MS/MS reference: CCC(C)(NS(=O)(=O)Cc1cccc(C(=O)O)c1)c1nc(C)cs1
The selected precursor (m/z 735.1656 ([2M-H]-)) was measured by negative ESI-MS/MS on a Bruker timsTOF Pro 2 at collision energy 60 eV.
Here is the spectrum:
268.065 999 C12H14NO4S-
224.072 23
170.029 281 C7H8NO2S-
155.014 22
98.008 486 C4H4NS-
